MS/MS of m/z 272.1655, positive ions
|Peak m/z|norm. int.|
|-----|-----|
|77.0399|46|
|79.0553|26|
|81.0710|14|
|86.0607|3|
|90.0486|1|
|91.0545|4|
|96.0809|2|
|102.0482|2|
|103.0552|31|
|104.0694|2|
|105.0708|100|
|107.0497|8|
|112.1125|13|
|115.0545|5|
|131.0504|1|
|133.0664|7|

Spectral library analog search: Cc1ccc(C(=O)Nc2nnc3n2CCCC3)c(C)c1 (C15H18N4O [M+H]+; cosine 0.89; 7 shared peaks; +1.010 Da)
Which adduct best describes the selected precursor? [M+H-H2O]+
Possible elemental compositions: C10H23N7OS (+1.1 ppm), C17H23NO3 (+3.4 ppm), C15H20FN5 (-5.1 ppm), C11H24N5O2P (+7.0 ppm), C14H27NO3S (-8.2 ppm); 12 CHNOPSFCl formulas within 10 ppm
Which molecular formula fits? C17H23NO3
Interpreted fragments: 105.0708 C8H9+; 103.0552 C8H7+; 81.0710 C6H9+; 79.0553 C6H7+; 77.0399 C6H5+
Proposed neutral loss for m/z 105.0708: C9H13NO2
Notable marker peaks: 91.0545 = benzyl/tropylium; 77.0399 = phenyl
Rings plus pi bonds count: 7
Substructure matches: amide; alcohol; benzene ring
Identify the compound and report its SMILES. CN(CC1(O)CCCC1)C(=O)C1CCc2ccccc2O1
Instrument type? Bruker timsTOF Pro 2
CE: 60 eV
Collision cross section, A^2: 169.4
